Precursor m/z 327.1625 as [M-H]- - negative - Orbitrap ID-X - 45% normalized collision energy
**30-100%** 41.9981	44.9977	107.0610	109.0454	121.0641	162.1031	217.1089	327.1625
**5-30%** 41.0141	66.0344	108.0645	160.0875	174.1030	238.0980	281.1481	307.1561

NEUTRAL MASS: 328.1699
PRECURSOR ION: C18H20FN4O-
FRAGMENTS: 162.1031 C9H12N3-, 107.0610 C6H7N2-, 41.9981 CNO-
DIAGNOSTIC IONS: 41.9981 = cyanate
FORMULA: C18H21FN4O
RDBE: 10
GROUPS: amide; benzene ring; piperidine; aryl fluoride
SMILES: Cc1cccc(C(=O)N2CCCC(c3n[nH]c(C4CC4)n3)C2)c1F
